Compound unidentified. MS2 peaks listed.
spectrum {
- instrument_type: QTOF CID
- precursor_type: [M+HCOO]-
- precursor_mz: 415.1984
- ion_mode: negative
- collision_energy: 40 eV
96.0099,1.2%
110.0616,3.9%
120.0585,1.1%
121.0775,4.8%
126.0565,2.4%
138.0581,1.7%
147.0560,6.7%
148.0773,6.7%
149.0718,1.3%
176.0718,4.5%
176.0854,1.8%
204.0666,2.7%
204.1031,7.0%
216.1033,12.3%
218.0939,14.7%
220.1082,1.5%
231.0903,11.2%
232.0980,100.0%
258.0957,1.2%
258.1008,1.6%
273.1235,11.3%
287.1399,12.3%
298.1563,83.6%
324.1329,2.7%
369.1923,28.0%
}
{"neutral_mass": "370.2005", "precursor_ion": "C21H27N4O5-", "fragments": "369.1923 C20H25N4O3-; 298.1563 C17H20N3O2-; 232.0980 C13H14NO3-", "neutral_losses": "CH2O2 (formic acid from the adduct) to 369.1923", "formula": "C20H26N4O3", "rdbe": "10", "groups": "amide; lactam; methoxy; benzene ring; imidazole", "smiles": "CCN1C(=O)CC(C(=O)NCc2cc(C)cc(OC)c2)C1c1nccn1C"}
